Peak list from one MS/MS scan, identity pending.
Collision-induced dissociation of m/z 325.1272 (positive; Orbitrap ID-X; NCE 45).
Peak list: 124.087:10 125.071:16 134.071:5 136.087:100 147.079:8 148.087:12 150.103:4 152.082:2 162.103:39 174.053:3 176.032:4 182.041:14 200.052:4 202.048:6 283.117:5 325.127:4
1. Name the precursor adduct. [M+H]+
2. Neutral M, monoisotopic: 324.1198
3. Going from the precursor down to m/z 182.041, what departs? C6H10FN3
4. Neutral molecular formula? C15H15F3N4O
5. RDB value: 9
6. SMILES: CCc1cnc(N2CC(Oc3ccnc(C(F)(F)F)c3)C2)nc1
